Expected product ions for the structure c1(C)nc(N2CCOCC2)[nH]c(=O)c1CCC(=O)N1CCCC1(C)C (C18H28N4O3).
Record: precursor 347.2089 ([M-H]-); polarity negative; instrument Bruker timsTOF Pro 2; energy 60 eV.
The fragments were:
mz[67.0299] = 16.2; mz[137.0359] = 17.1; mz[140.1079] = 23.7; mz[150.0668] = 23.2; mz[162.0670] = 100.0; mz[163.0754] = 38.7; mz[176.0829] = 53.2; mz[177.0898] = 42.4; mz[188.0829] = 51.7; mz[189.0547] = 12.8; mz[189.0905] = 73.6; mz[202.0989] = 21.4; mz[203.0703] = 19.7; mz[204.0774] = 40.2; mz[215.0699] = 23.9; mz[230.0938] = 23.9
Ion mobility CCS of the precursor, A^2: 187.9
